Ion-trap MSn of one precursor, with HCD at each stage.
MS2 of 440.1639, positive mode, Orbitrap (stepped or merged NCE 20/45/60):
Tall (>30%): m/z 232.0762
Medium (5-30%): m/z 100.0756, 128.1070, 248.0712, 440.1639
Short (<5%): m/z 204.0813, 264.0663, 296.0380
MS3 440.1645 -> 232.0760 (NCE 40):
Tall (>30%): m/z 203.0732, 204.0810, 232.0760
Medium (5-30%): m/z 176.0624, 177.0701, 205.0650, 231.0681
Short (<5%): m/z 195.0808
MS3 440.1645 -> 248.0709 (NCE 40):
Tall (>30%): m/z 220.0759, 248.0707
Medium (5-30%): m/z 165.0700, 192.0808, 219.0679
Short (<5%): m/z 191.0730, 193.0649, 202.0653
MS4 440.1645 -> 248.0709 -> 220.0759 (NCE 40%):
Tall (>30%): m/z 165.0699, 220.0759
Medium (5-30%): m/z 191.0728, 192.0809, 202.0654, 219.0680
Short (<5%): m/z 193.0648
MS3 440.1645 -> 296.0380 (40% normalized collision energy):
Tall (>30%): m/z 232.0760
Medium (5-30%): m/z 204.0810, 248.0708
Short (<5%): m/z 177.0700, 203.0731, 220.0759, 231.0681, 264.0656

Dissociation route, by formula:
C23H26N3O4S+ -(C7H16N2O3S)-> C16H10NO+
C23H26N3O4S+ -(C7H16N2O)-> C16H10NO3S+
Adduct: [M+H]+
Formula: C23H25N3O4S
Class: Organoheterocyclic compounds > Isoquinolines and derivatives > Isoquinolones and derivatives
Smiles: O=c1[nH]c2c(c3ccccc13)Cc1cc(S(=O)(=O)NCCCN3CCOCC3)ccc1-2
